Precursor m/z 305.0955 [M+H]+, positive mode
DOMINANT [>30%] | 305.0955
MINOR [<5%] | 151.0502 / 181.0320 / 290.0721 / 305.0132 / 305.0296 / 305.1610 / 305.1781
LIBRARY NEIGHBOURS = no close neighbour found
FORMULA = C15H16N2O3S
PRECURSOR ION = C15H17N2O3S+
GROUPS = amide, methoxy, thioether, benzene ring, pyridine
SMILES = COc1ccc(NC(=O)c2ccc(SC)cc2OC)cn1
INSTRUMENT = Orbitrap ID-X
COLLISION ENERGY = 20% (normalized)
